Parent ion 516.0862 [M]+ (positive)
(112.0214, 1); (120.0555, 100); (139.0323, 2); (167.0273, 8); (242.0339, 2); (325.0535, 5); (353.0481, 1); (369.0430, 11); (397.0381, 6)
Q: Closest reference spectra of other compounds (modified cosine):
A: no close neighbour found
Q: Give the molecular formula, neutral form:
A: C19H18N9O5S2+
Q: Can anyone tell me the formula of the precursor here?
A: C19H18N9O5S2+
Q: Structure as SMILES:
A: CON=C(C(=O)NC1C(=O)N2C(C(=O)O)=C(C[n+]3ccn4ncccc43)CSC12)c1nsc(N)n1
Q: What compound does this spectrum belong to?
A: Cefozopran
Q: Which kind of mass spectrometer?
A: Orbitrap ID-X
Q: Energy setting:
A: NCE 15%
